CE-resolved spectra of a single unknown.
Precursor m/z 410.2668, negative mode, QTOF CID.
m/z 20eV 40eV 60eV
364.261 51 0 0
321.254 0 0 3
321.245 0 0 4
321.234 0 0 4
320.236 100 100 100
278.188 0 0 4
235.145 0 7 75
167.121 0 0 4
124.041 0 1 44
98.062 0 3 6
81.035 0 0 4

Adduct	[M+HCOO]-
Fragments	364.261 C20H34N3O3-, 320.236 C18H30N3O2-, 235.145 C13H19N2O2-, 124.041 C6H6NO2-
Formula	C20H35N3O3
Smiles	CC(O)C(NC(=O)C1CC1)C(=O)NCC1(N2CCCCC2)CCCCC1
